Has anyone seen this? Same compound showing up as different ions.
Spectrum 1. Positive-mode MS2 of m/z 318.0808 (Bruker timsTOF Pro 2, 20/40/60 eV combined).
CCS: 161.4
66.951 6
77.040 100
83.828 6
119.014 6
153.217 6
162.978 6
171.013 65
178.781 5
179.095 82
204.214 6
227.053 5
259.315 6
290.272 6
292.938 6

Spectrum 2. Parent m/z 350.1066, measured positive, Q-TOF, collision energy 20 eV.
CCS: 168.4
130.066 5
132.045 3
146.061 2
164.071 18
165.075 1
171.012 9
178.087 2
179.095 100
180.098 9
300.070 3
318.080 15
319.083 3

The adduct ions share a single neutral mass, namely 349.0997 from 318.0808 as [M+H-CH3OH]+; 349.0993 from 350.1066 as [M+H]+.
1. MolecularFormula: C17H19NO5S
2. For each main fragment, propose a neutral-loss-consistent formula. from the [M+H]+ precursor, 318.080 C16H16NO4S+; 179.095 C10H13NO2+; 171.012 C7H7O3S+; 164.071 C9H10NO2+; 130.066 C9H8N+
3. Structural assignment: CCN(c1ccccc1C(=O)OC)S(=O)(=O)c1ccccc1OC
